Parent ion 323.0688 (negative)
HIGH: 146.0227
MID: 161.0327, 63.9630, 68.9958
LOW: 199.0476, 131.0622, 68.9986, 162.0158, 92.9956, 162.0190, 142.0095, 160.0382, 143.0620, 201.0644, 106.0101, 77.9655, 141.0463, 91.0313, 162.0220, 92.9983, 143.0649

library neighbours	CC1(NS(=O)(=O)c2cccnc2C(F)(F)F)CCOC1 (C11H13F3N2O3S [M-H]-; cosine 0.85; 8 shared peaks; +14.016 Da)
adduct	[M-H]-
formula	C12H15F3N2O3S
precursor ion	C12H14F3N2O3S-
fragments	146.0227 C6H3F3N-, 68.9958 CF3-, 63.9630 O2S-
smiles	CC1(NS(=O)(=O)c2cccnc2C(F)(F)F)CCOCC1
instrument	Bruker timsTOF Pro 2
collision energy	60 eV
ccs	160.9
